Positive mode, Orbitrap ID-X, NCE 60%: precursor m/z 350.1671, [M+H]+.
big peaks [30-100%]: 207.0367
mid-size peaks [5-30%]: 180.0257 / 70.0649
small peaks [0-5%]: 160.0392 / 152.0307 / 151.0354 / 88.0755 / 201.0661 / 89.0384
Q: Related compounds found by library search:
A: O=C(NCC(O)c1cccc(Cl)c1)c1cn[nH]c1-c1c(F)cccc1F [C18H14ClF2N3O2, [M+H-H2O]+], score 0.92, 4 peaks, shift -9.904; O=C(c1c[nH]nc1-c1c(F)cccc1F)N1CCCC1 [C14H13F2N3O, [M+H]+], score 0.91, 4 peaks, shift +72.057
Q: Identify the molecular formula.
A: C18H21F2N3O2
Q: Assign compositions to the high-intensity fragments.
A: 207.0367 C10H5F2N2O+; 70.0649 C4H8N+
Q: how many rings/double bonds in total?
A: 9
Q: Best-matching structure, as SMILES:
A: CC1(O)CN(C(=O)c2cn(C(C)(C)C)nc2-c2ccc(F)cc2F)C1
Q: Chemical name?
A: 1-[1-tert-butyl-3-(2,4-difluorophenyl)-1H-pyrazole-4-carbonyl]-3-methylazetidin-3-ol
